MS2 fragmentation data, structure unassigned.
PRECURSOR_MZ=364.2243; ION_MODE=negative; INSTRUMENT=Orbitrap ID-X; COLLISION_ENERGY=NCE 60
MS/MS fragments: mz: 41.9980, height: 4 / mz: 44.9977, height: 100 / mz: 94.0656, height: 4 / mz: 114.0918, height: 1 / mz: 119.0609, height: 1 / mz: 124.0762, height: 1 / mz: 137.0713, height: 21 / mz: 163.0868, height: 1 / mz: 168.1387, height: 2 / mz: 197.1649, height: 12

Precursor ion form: [M+HCOO]-. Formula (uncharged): C18H29N3O2. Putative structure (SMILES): c1(C)cc(C)[nH]c1C(=O)N1CCC(CC(=O)NCCCC)CC1.
